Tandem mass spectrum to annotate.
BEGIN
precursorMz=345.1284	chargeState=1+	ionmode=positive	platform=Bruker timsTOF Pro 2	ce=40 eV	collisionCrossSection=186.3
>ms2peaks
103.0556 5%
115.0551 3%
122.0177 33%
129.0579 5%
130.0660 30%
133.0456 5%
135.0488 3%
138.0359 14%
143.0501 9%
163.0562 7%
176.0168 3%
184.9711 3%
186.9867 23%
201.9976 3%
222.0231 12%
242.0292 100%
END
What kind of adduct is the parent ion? [M+H]+. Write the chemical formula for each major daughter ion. 242.0292 C10H9FNO3S+; 186.9867 C7H4FO3S+; 138.0359 C7H5FNO+. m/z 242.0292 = C10H9FNO3S+. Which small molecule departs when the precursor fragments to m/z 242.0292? C5H13NO. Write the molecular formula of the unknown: C15H21FN2O4S. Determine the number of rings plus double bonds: 6. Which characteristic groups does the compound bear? amide, alcohol, sulfonamide, benzene ring, aryl fluoride. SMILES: CCCC(O)CNC(=O)c1ccc(F)c(S(=O)(=O)NC2CC2)c1.
